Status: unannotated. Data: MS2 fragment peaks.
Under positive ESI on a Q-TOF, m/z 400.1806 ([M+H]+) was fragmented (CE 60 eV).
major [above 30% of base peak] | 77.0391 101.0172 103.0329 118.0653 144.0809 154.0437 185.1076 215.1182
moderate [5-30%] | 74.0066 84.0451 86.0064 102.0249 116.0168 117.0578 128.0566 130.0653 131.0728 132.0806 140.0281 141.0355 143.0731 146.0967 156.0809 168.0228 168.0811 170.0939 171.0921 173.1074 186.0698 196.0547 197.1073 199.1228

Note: [M+H]+ assumed; M = 400.1806 - 1.0073 = 399.1733 Da.
How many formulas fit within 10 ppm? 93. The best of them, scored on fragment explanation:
C20H25N5O2S +1.1 ppm, 100%
C17H26FN5O3S -1.8 ppm, 100%
C18H30N3O3PS -3.1 ppm, 99%
C15H26ClN9S +3.2 ppm, 97%
C19H30ClN3O2S -3.5 ppm, 97%
Tied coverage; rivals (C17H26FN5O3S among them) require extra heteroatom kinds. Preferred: C20H25N5O2S, +1.1 ppm, RDBE 11.
Annotated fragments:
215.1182 C13H15N2O+, loss of C7H11N3OS
196.0547 C8H10N3OS+, loss of C12H16N2O
185.1076 C12H13N2+, loss of C8H13N3O2S
173.1074 C11H13N2+, loss of C9H13N3O2S
154.0437 C6H8N3S+, loss of C14H18N2O2
140.0281 C5H6N3S+, loss of C15H20N2O2
103.0329 C3H7N2S+, loss of C17H19N3O2
101.0172 C3H5N2S+, loss of C17H21N3O2
77.0391 C6H5+, loss of C14H21N5O2S; phenyl
Fragment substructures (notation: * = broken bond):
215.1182 *OCC(*)c1c(C)nn(-c2ccccc2)c1C
196.0547 *CCc1nsc(N2CCOCC2*)n1
185.1076 *C(*)c1c(C)nn(-c2ccccc2)c1C
173.1074 *c1c(C)nn(-c2ccccc2)c1C
Here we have 3-(3,5-dimethyl-1-phenyl-1H-pyrazol-4-yl)-4-[3-(2-methoxyethyl)-1,2,4-thiadiazol-5-yl]morpholine, C20H25N5O2S, whose SMILES is COCCc1nsc(N2CCOCC2c2c(C)nn(-c3ccccc3)c2C)n1.
